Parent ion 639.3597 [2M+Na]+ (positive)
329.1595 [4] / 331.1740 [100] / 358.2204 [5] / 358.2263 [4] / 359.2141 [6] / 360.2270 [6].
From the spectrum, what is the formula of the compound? C15H24N4O3. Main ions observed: 331.1740 C15H24N4NaO3+. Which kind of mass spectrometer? Bruker timsTOF Pro 2. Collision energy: 20 eV. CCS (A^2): 227.2.
